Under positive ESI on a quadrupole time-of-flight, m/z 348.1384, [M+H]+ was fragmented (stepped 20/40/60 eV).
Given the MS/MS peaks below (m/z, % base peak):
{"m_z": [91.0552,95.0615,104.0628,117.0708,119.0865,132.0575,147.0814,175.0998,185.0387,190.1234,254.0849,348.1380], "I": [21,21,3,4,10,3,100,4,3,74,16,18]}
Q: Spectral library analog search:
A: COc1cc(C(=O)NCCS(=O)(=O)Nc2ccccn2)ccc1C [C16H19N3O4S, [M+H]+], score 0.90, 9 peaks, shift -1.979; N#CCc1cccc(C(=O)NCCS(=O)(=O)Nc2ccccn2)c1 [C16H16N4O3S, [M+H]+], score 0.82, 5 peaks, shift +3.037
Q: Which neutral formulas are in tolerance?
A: C12H24F3N3OS2 (-0.5 ppm), C17H21N3O3S (+2.2 ppm), C9H25N5O5S2 (+4.1 ppm), C12H27FNO5PS (-5.9 ppm), C13H27ClFNO4S (-6.4 ppm); 72 CHNOPSFCl formulas within 10 ppm
Q: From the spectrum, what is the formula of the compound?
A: C17H21N3O3S
Q: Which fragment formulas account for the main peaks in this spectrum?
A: 254.0849 C12H16NO3S+, 190.1234 C12H16NO+, 147.0814 C10H11O+, 95.0615 C5H7N2+, 91.0552 C7H7+
Q: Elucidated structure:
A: CC(C)c1ccc(C(=O)NCCS(=O)(=O)Nc2ccccn2)cc1
